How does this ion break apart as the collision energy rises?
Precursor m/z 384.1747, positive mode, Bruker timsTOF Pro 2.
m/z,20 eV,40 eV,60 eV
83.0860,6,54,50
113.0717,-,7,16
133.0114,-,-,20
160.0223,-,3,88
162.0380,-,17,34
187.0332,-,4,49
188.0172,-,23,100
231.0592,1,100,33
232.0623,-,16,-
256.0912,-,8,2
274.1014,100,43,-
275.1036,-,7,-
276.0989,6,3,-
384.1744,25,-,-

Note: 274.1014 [C14H16N3OS+] is the top peak at low CE, replaced by 188.0172 [C10H6NOS+] once the energy is high.
Ionized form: [M+H]+. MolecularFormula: C21H25N3O2S. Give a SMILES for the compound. O=C(c1nc(-c2ccccc2)cs1)N1CCN(C(=O)C2CCCCC2)CC1.
